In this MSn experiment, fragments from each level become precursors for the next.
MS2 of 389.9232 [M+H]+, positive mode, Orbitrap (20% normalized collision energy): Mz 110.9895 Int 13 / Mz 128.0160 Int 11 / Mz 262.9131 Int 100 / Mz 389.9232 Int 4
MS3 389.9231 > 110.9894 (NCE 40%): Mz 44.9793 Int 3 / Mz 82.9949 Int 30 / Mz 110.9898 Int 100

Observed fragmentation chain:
C11H9IN3OS2+ -(C6H6IN3S)-> C5H3OS+
1. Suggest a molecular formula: C11H8IN3OS2
2. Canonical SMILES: O=C(NC(=S)Nc1ccc(I)cn1)c1cccs1
